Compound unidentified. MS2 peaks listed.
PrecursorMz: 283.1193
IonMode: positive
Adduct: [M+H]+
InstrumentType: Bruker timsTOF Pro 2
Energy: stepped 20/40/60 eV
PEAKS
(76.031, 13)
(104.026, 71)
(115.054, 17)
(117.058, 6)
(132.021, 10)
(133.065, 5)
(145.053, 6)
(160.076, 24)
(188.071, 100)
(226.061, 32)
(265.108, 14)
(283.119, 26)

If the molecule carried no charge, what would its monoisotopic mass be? 282.1117. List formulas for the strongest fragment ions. 265.108 C15H13N4O+; 226.061 C12H8N3O2+; 188.071 C11H10NO2+; 160.076 C10H10NO+; 117.058 C8H7N+; 104.026 C5H2N3+; 76.031 C6H4+. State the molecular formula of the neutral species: C15H14N4O2. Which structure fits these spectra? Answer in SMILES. O=C(Nc1cnccn1)c1ccc(C(=O)NC2CC2)cc1.
